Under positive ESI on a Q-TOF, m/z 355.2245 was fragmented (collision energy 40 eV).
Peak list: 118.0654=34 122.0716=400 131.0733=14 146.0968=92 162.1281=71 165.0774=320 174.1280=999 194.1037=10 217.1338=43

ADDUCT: [M+H]+
FORMULA: C19H26N6O
SMILES: O=C(NCc1ccccc1N1CCCCC1)NC1CCCn2ncnc21
